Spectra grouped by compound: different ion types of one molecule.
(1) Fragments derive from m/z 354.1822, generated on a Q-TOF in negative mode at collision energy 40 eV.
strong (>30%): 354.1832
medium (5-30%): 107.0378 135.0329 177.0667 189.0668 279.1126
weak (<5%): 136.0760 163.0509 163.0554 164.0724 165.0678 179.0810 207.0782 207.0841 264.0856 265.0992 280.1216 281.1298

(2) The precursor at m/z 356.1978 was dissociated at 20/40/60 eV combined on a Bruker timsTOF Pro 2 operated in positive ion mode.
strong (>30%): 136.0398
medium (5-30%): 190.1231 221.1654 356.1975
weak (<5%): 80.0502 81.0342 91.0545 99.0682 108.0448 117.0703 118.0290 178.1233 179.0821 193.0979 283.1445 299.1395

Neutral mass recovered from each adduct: 355.1895 from 354.1822 as [M-H]-, 355.1905 from 356.1978 as [M+H]+.
Anyone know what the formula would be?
C20H25N3O3
Main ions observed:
from the [M-H]- precursor, 279.1126 C17H15N2O2-, 189.0668 C10H9N2O2-, 177.0667 C9H9N2O2-, 135.0329 C7H5NO2-, 107.0378 C6H5NO-
Q: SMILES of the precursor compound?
Cc1cc(=O)[nH]cc1C(=O)N(C)CC1OCCN(C)C1c1ccccc1
